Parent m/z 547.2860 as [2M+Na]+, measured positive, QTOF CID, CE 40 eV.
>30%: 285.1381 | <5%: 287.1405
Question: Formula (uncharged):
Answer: C15H19FN2O
Question: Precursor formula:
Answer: C30H38F2N4NaO2+
